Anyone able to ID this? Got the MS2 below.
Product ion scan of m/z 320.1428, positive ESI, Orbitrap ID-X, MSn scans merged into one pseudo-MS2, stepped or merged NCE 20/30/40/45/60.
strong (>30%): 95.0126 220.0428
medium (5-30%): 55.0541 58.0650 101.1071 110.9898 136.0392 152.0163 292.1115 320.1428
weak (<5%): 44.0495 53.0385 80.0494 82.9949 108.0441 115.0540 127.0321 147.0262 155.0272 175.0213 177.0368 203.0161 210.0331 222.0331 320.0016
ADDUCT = [M+H]+
FORMULA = C16H21N3O2S
SMILES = c1ccoc1C(=O)NCC(c1ccsc1)N1CCN(C)CC1
